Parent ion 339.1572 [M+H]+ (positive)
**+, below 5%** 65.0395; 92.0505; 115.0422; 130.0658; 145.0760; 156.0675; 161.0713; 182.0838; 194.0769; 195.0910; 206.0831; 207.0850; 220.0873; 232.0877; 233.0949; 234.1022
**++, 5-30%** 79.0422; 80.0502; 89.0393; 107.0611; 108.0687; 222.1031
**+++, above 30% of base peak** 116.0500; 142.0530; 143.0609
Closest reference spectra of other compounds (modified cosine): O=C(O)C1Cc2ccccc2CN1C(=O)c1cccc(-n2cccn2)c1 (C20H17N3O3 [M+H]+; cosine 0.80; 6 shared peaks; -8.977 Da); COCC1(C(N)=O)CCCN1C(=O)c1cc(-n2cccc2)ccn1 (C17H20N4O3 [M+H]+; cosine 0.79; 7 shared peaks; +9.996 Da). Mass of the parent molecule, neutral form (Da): 338.1491. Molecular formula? C17H18N6O2. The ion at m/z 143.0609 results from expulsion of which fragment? C8H12N4O2. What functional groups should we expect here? amide, methoxy, pyridine, pyrrolidine. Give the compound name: 2-[(3S,4S)-3-methoxy-4-(1H-1,2,3-triazol-4-yl)pyrrolidine-1-carbonyl]-4-(1H-pyrrol-1-yl)pyridine. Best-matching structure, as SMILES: COC1CN(C(=O)c2cc(-n3cccc3)ccn2)CC1c1c[nH]nn1. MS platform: Bruker timsTOF Pro 2. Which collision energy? 60 eV. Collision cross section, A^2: 181.2.
